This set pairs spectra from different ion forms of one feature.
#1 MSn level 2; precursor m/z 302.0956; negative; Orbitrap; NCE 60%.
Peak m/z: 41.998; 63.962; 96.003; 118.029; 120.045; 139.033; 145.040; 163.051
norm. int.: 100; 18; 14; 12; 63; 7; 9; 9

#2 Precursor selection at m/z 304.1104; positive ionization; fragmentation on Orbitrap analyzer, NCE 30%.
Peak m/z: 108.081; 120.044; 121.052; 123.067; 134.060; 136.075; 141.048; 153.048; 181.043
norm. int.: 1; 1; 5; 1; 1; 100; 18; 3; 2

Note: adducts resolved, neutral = 303.1029 from 302.0956 as [M-H]-, 303.1031 from 304.1104 as [M+H]+.
Assigned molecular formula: C15H17N3O2S. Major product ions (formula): from the [M+H]+ precursor, 153.048 C7H9N2S+, 141.048 C6H9N2S+, 136.075 C8H10NO+, 121.052 C7H7NO+. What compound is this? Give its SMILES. c1ccc(OC)c(NCC(=O)NN=Cc2sccc2C)c1.
